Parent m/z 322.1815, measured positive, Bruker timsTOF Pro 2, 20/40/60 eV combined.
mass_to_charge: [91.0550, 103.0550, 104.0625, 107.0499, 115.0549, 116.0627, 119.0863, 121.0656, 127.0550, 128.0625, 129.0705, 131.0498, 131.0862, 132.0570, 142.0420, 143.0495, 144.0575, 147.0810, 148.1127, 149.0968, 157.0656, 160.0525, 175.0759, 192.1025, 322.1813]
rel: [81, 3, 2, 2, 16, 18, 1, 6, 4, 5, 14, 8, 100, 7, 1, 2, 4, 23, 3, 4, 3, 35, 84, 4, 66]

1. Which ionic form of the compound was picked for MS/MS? [M+H]+
2. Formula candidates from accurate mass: C18H24FNO3 (+0.6 ppm), C11H24FN7OS (-1.5 ppm), C21H23NO2 (+4.2 ppm), C18H27NO2S (-6.3 ppm); 22 CHNOPSFCl formulas within 10 ppm
3. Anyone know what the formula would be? C21H23NO2
4. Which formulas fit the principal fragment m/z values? 175.0759 C11H11O2+; 131.0862 C10H11+; 91.0550 C7H7+
5. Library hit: rac-(1R,2R)-N-[(2,3-dihydro-1H-inden-1-yl)methyl]-2-(2-methoxyphenyl)cyclopropane-1-carboxamide
6. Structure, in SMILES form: COc1ccccc1C1CC1C(=O)NCC1CCc2ccccc21
